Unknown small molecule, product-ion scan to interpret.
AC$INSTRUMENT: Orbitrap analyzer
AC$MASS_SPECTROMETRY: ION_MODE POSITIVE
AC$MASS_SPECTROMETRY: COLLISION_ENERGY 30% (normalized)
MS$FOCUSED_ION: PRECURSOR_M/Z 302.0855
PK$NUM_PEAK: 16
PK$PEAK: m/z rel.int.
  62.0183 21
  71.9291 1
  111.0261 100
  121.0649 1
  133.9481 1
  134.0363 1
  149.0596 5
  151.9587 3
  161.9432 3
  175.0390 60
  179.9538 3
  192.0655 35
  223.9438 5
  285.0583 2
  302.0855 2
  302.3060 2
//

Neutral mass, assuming [M+H]+: 302.0855 - 1.0073 = 301.0782 Da.
Exam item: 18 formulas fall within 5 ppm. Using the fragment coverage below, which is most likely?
C13H16FNO4S -0.6 ppm, 92%
C7H17FN5O3PS +2.8 ppm, 96%
C16H15NO3S +3.2 ppm, 93%
C14H17F2NS2 +3.9 ppm, 90%
Result: C16H15NO3S (+3.2 ppm, RDBE 10). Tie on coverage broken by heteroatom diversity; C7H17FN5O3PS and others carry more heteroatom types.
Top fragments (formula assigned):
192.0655 C10H10NO3+, loss of C6H6S
175.0390 C10H7O3+, loss of C6H9NS
149.0596 C9H9O2+, loss of C7H7NOS
111.0261 C6H7S+, loss of C10H9NO3
Fragmentation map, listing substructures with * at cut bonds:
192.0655 *NC(=O)c1cc2cccc(OC)c2o1
175.0390 *C(=O)c1cc2cccc(OC)c2o1
149.0596 *c1cc2cccc(OC)c2o1
111.0261 *CCc1ccsc1
With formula C16H15NO3S, the structure that explains the spectrum is COc1cccc2cc(C(=O)NCCc3ccsc3)oc12.
